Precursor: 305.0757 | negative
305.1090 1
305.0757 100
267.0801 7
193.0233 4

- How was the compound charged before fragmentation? [M-H]-
- Candidate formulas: C10H10N8O4 (+1.6 ppm), C15H15FN2O2S (-2.8 ppm), C9H14F4N2O5 (-3.0 ppm); 29 CHNOPSFCl formulas within 5 ppm
- So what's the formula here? C15H15FN2O2S
- Which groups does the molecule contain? amide, benzene ring, thiazole, aryl fluoride
- Which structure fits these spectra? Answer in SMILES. CC1OCCC1C(=O)Nc1ncc(-c2ccc(F)cc2)s1
- Name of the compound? N-[5-(4-fluorophenyl)-1,3-thiazol-2-yl]-2-methyloxolane-3-carboxamide
- Instrument: Orbitrap ID-X
- Which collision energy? 20% (normalized)
